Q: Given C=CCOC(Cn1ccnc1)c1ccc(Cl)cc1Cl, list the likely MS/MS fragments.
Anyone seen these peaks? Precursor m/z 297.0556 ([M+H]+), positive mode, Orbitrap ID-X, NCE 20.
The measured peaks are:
```
pk 69.044 22 <C3H5N2+>;
pk 109.076 7 <C6H9N2+>;
pk 158.976 17 <C7H5Cl2+>;
pk 176.039 6 <C11H9Cl+>;
pk 184.992 2 <C9H7Cl2+>;
pk 200.987 15 <C9H7Cl2O+>;
pk 211.008 2 <C11H9Cl2+>;
pk 255.009 10 <C11H9Cl2N2O+>;
pk 297.056 100 <C14H15Cl2N2O+>
```
